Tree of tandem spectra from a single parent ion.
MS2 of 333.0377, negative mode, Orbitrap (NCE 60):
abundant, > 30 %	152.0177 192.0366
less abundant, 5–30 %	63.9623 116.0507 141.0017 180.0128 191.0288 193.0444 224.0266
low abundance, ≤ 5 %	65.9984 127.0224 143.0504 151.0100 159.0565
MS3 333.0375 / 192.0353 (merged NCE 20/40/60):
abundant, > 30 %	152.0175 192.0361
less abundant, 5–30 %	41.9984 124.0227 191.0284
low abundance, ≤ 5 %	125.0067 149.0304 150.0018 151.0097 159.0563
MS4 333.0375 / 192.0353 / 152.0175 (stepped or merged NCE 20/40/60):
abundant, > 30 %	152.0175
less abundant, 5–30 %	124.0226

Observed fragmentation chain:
C15H13N2O3S2-, minus C6H5O2S gives C9H8N2OS-, minus C2H2N gives C7H6NOS-
{"adduct": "[M-H]-", "formula": "C15H14N2O3S2", "smiles": "Cc1sc2nc(CS(=O)(=O)c3ccccc3)[nH]c(=O)c2c1C"}
